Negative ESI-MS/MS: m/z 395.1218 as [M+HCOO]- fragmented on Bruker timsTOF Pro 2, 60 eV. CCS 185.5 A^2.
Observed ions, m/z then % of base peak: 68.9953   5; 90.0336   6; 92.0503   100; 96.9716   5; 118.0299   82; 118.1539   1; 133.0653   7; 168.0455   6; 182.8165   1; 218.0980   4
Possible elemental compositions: C21H16F2N2O (+1.5 ppm), C18H17F3N2O2 (-1.8 ppm), C21H19FN2S (-4.9 ppm), C10H16F2N8O4 (-7.6 ppm), C14H21F2N2O4P (+8.3 ppm); 86 CHNOPSFCl formulas within 10 ppm
Based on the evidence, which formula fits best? C18H17F3N2O2
What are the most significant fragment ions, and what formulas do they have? 168.0455 C11H6NO-; 133.0653 C9H9O-; 118.0299 C7H4NO-; 92.0503 C6H6N-; 90.0336 C6H4N-; 68.9953 CF3-
What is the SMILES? N1(C(=O)Cc2ccncc2)CC(O)CC1c1ccccc1C(F)(F)F
